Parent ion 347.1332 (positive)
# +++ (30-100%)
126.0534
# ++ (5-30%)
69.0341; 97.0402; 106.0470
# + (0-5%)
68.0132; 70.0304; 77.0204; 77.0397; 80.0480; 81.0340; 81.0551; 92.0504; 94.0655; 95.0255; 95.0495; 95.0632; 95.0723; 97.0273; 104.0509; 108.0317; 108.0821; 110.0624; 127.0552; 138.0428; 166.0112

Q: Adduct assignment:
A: [M+H]+
Q: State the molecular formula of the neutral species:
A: C14H17F3N4O3
Q: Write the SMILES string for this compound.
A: Cc1noc(C2CC2)c1NC(=O)N1CC(=O)N(CCC(F)(F)F)C1
Q: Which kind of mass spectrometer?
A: Bruker timsTOF Pro 2
Q: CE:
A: 60 eV
Q: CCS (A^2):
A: 183.9
